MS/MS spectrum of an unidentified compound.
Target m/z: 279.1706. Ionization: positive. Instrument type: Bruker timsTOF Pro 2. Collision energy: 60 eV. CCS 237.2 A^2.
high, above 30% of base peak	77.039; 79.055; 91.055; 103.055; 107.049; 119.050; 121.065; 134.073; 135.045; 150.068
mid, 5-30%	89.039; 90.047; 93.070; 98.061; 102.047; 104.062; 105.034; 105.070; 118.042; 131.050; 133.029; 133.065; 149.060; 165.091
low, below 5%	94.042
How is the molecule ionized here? [M+H]+. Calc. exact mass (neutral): 278.1630. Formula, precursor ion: C15H23N2O3+. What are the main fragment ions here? 135.045 C8H7O2+, 119.050 C8H7O+, 107.049 C7H7O+, 91.055 C7H7+, 77.039 C6H5+. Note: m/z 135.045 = C8H7O2+. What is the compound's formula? C15H22N2O3. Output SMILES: COc1ccc(C(C)NC(=O)N2CCCC2)cc1OC.
